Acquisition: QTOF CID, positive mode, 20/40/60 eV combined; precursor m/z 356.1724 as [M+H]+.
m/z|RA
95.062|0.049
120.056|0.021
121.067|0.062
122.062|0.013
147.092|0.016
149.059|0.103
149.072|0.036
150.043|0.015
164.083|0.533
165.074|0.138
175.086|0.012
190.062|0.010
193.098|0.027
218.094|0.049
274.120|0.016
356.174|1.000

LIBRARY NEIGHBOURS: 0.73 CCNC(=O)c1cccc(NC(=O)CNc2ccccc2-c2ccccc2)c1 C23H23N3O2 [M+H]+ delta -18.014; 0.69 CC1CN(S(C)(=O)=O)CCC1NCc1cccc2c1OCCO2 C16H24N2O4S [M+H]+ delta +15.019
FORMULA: C18H21N5O3
FRAGMENTS: 218.094 C11H12N3O2+; 164.083 C8H10N3O+; 149.072 C8H9N2O+; 95.062 C5H7N2+
SMILES: COc1cc(-c2noc(C3CCCOC3c3ccnn3C)n2)cnc1C
NAME: 3-methoxy-2-methyl-5-{5-[(2R,3R)-2-(1-methyl-1H-pyrazol-5-yl)oxan-3-yl]-1,2,4-oxadiazol-3-yl}pyridine
